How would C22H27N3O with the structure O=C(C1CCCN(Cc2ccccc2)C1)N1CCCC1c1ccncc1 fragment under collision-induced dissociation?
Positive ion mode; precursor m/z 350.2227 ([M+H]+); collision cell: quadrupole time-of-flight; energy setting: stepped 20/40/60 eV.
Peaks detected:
91.055 = 90; 130.066 = 3; 132.081 = 3; 134.096 = 5; 174.128 = 24; 202.123 = 21; 350.223 = 100
